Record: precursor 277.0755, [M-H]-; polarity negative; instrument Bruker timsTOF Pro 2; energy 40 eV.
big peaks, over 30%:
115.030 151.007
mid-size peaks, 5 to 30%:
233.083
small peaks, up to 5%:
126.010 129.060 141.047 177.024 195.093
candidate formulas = C14H15ClN2O2 (+2.1 ppm), C10H8F2N8 (-4.4 ppm), C12H11FN4O3 (+4.5 ppm), C13H20Cl2O2 (-4.5 ppm), C9H12F6N2O (-9.4 ppm); 38 CHNOPSFCl formulas within 10 ppm
formula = C14H15ClN2O2
smiles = c1(C#N)cccc(Cl)c1N1CCC(C)(C(=O)O)CC1
